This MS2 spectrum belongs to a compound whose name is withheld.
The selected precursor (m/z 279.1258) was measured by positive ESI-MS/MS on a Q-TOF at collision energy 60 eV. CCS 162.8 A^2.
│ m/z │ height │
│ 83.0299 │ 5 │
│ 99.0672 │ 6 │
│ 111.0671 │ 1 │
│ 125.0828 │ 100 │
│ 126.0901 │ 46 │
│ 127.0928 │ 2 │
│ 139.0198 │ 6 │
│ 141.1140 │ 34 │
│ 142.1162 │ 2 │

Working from [M+H]+: M = 279.1258 - 1.0073 = 278.1185 Da.
Formula: C13H15FN4O2, +2.2 ppm, RDBE 8 (one of 21 candidates at 10 ppm).
Explaining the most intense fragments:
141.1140 C6H13N4+, loss of C7H3FO2
139.0198 C7H4FO2+, loss of C6H12N4
99.0672 C3H7N4+, loss of C10H9FO2
83.0299 C5H4F+, loss of C8H12N4O2
Possible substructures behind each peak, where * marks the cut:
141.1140 *Nc1nc(C(C)C)nn1C
139.0198 *C(=O)c1c(O)cccc1F
99.0672 *Nc1nc(*)nn1C
With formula C13H15FN4O2, the structure that explains the spectrum is c1(NC(=O)c2c(O)cccc2F)nc(C(C)C)nn1C.
